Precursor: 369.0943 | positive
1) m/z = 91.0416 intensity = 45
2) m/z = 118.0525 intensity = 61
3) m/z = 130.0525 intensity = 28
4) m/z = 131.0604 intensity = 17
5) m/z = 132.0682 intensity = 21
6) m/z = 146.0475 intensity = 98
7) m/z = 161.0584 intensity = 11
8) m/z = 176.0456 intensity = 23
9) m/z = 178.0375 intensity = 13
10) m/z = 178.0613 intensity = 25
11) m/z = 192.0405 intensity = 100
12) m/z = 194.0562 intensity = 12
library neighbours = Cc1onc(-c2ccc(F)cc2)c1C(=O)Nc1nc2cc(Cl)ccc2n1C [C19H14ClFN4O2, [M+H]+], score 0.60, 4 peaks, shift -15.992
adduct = [M+H]+
neutral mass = 368.0869
candidate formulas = C15H20Cl2F2N2O2 (+0.1 ppm), C16H12N6O5 (+0.3 ppm), C22H10F2N4 (-0.9 ppm), C19H19F3S2 (-2.7 ppm); 75 CHNOPSFCl formulas within 5 ppm
formula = C16H12N6O5
class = Benzimidazoles
smiles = O=[N+]([O-])c1ccc2nc(COCc3nc4ccc([N+](=O)[O-])cc4[nH]3)[nH]c2c1
instrument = Orbitrap ID-X, MSn scans merged into one pseudo-MS2
collision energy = NCE 20/30/40/60 merged
